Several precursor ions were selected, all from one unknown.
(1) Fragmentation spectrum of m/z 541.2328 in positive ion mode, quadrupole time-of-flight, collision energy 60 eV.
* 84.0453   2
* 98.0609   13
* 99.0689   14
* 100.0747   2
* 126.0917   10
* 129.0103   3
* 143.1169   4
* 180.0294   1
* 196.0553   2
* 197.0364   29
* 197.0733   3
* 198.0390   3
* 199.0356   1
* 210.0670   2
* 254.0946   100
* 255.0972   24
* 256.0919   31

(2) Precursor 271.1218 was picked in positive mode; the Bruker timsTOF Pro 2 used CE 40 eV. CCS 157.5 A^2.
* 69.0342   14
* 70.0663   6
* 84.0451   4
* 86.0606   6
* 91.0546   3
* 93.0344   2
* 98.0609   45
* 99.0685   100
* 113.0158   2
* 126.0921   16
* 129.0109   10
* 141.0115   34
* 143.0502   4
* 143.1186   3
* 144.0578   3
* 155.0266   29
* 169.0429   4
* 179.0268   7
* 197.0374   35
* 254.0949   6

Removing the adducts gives 270.1128 from 541.2328 as [2M+H]+; 270.1145 from 271.1218 as [M+H]+.
{"formula": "C13H19ClN2O2", "fragments": "from the [M+H]+ precursor, 197.0374 C10H10ClO2+, 155.0266 C8H8ClO+, 141.0115 C7H6ClO+, 99.0685 C5H9NO+, 98.0609 C5H8NO+", "smiles": "NCCCNC(=O)CCCOc1ccccc1Cl"}
